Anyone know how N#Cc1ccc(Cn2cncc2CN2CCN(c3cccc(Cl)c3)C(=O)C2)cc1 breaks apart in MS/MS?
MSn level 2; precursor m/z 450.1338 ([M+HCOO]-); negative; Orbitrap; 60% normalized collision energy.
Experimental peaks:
strong (>30%): 44.9978 102.0345 116.0501 181.0639
medium (5-30%): 126.0111 196.0871
weak (<5%): 67.0299 128.0498 142.0290 195.0797
